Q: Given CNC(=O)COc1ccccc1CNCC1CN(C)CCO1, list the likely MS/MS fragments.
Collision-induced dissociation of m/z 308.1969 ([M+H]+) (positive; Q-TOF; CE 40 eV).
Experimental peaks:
'72.0454','10' C3H6NO+
'91.0553','12' C7H7+
'107.0494','100' C7H7O+
'119.0494','8' C8H7O+
'121.0652','21' C8H9O+
'147.0454','15' C9H7O2+
'150.0912','7' C9H12NO+
'178.0868','19' C10H12NO2+
Ion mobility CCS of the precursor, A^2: 172.6
